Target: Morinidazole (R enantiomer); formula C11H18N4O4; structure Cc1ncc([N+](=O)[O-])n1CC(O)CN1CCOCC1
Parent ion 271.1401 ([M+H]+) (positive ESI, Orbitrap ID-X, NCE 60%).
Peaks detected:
**INTENSE (> 30 %)** 100.0755
**MODERATE (5–30 %)** 70.0649; 56.0493
**FAINT (≤ 5 %)** 72.0805; 144.1019; 126.0912
